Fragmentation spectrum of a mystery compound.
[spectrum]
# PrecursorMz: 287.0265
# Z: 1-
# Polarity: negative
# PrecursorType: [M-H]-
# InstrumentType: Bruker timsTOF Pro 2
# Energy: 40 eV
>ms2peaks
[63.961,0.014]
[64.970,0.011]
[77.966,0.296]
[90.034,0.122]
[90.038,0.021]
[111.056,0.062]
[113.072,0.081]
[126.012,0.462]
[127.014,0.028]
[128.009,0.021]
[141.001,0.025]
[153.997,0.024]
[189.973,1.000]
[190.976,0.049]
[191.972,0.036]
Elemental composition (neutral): C11H13ClN2O3S
Canonical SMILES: O=C1CCC(CNS(=O)(=O)c2ccccc2Cl)N1
